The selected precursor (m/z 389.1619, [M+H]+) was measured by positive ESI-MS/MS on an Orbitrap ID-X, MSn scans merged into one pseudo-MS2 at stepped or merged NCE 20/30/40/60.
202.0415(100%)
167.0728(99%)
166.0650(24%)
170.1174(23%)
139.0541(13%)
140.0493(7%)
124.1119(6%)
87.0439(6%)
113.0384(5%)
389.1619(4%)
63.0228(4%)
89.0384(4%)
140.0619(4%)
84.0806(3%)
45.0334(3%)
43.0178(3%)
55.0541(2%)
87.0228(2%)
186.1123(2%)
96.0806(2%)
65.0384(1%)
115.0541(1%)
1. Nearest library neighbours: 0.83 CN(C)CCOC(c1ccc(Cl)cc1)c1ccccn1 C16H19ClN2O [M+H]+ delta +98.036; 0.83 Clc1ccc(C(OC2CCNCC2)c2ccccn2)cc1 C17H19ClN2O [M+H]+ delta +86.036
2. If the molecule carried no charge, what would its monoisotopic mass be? 388.1554
3. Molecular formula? C21H25ClN2O3
4. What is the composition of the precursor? C21H26ClN2O3+
5. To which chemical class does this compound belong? Benzylethers
6. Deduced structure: O=C(O)CCCN1CCC(OC(c2ccc(Cl)cc2)c2ccccn2)CC1
7. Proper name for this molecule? Bepotastine
